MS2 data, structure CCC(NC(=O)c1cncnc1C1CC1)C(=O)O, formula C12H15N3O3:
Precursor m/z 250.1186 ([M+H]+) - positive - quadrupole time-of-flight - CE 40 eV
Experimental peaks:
(92.0501 502)
(119.0611 755)
(120.0449 237)
(146.0720 167)
(147.0560 999)
(148.0547 204)
(175.0743 183)
(204.1141 144)
